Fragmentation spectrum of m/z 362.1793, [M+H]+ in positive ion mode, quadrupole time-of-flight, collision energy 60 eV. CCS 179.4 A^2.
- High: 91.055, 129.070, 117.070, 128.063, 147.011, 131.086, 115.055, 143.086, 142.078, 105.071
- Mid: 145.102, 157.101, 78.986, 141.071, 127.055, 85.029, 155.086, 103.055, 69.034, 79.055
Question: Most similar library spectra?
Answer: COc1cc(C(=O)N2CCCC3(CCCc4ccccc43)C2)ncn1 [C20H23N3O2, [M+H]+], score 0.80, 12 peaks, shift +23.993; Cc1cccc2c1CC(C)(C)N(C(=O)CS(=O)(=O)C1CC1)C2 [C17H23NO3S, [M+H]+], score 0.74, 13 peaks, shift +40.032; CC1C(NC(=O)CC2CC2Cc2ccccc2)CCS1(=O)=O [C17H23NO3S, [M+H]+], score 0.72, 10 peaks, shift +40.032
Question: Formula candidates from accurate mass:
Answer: C20H27NO3S (+2.4 ppm), C18H24FN5S (-4.5 ppm), C11H27N3O10 (+6.6 ppm); 54 CHNOPSFCl formulas within 10 ppm
Question: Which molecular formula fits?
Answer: C20H27NO3S
Question: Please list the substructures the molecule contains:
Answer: amide, sulfone, benzene ring, piperidine
Question: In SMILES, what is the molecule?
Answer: CS(=O)(=O)C1(C(=O)N2CCCC3(CCCCc4ccccc43)C2)CC1
